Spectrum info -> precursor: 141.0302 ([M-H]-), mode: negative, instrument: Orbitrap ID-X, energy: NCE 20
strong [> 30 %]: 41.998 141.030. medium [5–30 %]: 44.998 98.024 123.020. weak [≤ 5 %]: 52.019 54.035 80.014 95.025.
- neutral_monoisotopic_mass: 142.0378
- Parent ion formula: C5H5N2O3-
- Which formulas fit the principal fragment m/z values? 123.020 C5H3N2O2-; 41.998 CNO-
- Deduce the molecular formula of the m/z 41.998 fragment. CNO-
- Molecular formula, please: C5H6N2O3
- Calc. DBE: 4
- Which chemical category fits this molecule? Organoheterocyclic compounds > Diazines > Pyrimidines and pyrimidine derivatives
- Substructures: alcohol, pyrimidine
- Structure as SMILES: O=c1[nH]cc(CO)c(=O)[nH]1
- Which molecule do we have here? 5-Hydroxymethyluracil
